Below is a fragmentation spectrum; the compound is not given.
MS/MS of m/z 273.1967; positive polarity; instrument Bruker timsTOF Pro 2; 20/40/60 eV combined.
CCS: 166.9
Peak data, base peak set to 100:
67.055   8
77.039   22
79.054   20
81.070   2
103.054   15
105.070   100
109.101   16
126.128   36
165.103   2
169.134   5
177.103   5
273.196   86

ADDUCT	[M+H]+
FORMULA	C17H24N2O
SMILES	CC(NC(=O)NCCC1=CCCCC1)c1ccccc1
